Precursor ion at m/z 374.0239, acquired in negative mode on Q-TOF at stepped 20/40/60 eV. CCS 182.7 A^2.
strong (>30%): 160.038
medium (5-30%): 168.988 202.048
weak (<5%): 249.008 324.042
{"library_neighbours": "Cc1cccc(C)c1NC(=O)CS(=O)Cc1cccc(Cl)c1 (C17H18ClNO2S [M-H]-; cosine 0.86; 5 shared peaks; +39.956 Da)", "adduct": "[M-H]-", "candidate_formulas": "C16H13ClF3NO2S (+1.1 ppm), C14H16Cl2N3O3P (+1.4 ppm), C14H10ClN7O2S (+1.7 ppm), C12H11F6N3S2 (+3.5 ppm); 162 CHNOPSFCl formulas within 10 ppm", "formula": "C16H13ClF3NO2S", "fragments": "202.048 C9H7F3NO-, 168.988 C8H6ClS-, 160.038 C7H5F3N-", "rdbe": "9", "smiles": "O=C(CS(=O)Cc1ccc(Cl)cc1)Nc1ccc(C(F)(F)F)cc1", "name": "2-[(4-chlorophenyl)methanesulfinyl]-N-[4-(trifluoromethyl)phenyl]acetamide"}
